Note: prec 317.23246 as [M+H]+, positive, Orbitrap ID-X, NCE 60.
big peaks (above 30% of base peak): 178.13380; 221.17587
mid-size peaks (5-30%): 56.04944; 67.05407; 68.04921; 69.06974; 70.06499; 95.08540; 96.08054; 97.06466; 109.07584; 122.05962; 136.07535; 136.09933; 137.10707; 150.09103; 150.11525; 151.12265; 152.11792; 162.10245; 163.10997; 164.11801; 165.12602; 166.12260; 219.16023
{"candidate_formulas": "C11H25FN10 (+1.3 ppm), C18H36S2 (-2.1 ppm), C8H26F2N10O (-2.3 ppm), C18H28N4O (-3.6 ppm); 7 CHNOPSFCl formulas within 5 ppm", "formula": "C18H28N4O", "smiles": "Cc1cc(N2CCN(C(=O)C3CC3(C)C)CC2)nc(C(C)C)n1"}
